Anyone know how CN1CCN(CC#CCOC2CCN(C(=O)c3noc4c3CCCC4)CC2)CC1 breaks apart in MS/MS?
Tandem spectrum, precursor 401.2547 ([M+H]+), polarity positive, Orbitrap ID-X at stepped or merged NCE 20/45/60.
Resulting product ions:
strong (>30%): 98.083 401.254
medium (5-30%): 58.065 70.065 113.107
weak (<5%): 56.049 82.065 84.080 94.065 97.076 108.080 124.075 149.107 165.054
